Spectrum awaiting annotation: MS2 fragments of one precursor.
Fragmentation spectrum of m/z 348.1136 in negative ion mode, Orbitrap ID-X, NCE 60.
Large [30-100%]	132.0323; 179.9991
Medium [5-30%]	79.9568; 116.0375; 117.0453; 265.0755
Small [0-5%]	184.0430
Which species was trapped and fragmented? [M-H]-. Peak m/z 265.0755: C11H13N4O2S-. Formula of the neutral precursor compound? C15H19N5O3S. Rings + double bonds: 9. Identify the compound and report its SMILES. c1ccc2c(S(=O)(=O)N3CCN(C(=O)NCC=C)CC3)c[nH]c2n1.
